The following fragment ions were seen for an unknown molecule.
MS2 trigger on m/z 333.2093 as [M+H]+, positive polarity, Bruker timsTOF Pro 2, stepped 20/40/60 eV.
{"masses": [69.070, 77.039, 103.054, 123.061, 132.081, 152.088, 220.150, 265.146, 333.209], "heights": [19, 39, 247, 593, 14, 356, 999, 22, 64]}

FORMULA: C18H25FN4O
SMILES: c1(CCN(Cc2nc(N(C)C)no2)C2CCCC2)cccc(F)c1
